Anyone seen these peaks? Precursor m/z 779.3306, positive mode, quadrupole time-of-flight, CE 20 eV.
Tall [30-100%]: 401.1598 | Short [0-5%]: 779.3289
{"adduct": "[2M+Na]+", "formula": "C21H22N4O3", "precursor_ion": "C42H44N8NaO6+"}
